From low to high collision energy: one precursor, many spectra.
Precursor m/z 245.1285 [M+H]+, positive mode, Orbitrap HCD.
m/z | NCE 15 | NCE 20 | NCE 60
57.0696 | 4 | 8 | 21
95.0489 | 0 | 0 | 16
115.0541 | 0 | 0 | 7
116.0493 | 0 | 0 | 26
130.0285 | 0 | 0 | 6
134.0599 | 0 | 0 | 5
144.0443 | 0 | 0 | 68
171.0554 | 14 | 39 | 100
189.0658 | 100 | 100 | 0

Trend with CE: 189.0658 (C10H9N2O2+) dominant early, 171.0554 (C10H7N2O+) dominant late.
{"fragments": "189.0658 C10H9N2O2+; 171.0554 C10H7N2O+; 57.0696 C4H9+", "formula": "C14H16N2O2", "smiles": "CC(C)(C)n1ncc(C(=O)O)c1-c1ccccc1"}
